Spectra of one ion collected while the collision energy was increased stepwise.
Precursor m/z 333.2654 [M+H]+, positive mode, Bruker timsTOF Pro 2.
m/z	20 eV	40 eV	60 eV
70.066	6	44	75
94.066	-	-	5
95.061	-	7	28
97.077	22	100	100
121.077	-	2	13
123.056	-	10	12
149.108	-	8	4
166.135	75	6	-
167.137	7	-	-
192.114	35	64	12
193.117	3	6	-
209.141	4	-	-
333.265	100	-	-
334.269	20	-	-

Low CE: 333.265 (C19H33N4O+) most intense. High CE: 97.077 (C5H9N2+) most intense.
Question: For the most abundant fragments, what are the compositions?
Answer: 192.114 C10H14N3O+, 166.135 C9H16N3+, 123.056 C6H7N2O+, 121.077 C7H9N2+, 97.077 C5H9N2+, 95.061 C5H7N2+, 70.066 C4H8N+
Question: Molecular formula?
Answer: C19H32N4O
Question: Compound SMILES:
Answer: C1CCCC(CC(C)NC(=O)N2CCCC2Cc2ccnn2C)C1
